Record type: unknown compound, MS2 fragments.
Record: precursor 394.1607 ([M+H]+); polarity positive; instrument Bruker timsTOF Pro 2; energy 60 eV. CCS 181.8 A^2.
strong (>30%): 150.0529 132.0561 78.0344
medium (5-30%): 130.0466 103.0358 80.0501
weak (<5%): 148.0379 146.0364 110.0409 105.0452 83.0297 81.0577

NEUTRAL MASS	393.1525
PRECURSOR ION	C17H19F3N7O+
FRAGMENTS	150.0529 C6H7F3N+; 132.0561 C7H6N3+; 130.0466 C6H6F2N+; 103.0358 C5H5F2+
FORMULA	C17H18F3N7O
RDBE	11
GROUPS	tertiary amine, pyridine, pyrrolidine, trifluoromethyl
SMILES	CCn1ncnc1CN1CCC(c2nc(-c3ccccn3)no2)(C(F)(F)F)C1
